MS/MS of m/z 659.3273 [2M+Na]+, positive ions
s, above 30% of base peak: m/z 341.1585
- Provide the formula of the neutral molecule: C16H22N4O3
- Double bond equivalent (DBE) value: 8
- MS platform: Bruker timsTOF Pro 2
- Which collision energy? 20/40/60 eV combined
- CCS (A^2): 243.0
